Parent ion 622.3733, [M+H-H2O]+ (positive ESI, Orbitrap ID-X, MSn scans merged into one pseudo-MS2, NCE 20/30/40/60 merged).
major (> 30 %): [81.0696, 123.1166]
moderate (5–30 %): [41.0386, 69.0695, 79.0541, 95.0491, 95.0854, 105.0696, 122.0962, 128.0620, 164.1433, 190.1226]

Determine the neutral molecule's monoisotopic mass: 639.3771. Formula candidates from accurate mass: C37H53NO8 (-0.8 ppm), C33H61Cl2FNO3P (+2.5 ppm), C38H55ClFN3S (-3.7 ppm), C27H56F3N3O8S (+4.0 ppm); 150 CHNOPSFCl formulas within 5 ppm. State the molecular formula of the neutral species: C37H53NO8. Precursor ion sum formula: C37H52NO7+. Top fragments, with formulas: 123.1166 C9H15+, 105.0696 C8H9+, 81.0696 C6H9+. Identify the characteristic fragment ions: 69.0695 = prenyl cation. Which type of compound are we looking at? Macrolides and analogues / Milbemycins. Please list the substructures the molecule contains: lactone; alcohol. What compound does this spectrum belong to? Moxidectin. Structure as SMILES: CON=C1CC2(CC3CC(CC=C(C)CC(C)C=CC=C4COC5C(O)C(C)=CC(C(=O)O3)C45O)O2)OC(C(C)=CC(C)C)C1C.
